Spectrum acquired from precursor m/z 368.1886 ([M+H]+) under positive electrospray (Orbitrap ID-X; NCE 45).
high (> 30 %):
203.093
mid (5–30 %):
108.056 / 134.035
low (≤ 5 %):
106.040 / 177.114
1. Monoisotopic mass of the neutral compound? 367.1808
2. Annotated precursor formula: C20H23FN5O+
3. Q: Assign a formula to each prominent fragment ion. 203.093 C10H11N4O+
4. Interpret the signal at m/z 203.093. C10H11N4O+
5. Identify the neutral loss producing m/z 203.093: C10H12FN
6. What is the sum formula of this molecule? C20H22FN5O
7. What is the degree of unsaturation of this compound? 12
8. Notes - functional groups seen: urea, benzene ring, pyridine, aryl fluoride
9. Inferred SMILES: CC(C)c1nnc2ccc(NC(=O)NC3CC(c4cccc(F)c4)C3)cn12
